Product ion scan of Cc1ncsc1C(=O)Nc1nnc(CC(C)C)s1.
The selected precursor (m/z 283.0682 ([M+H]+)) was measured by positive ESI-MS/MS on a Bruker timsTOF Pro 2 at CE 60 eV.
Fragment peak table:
strong (>30%): 100.0222 69.0093 126.0014 98.0064 73.0116 70.9957
medium (5-30%): 84.0819 100.9811
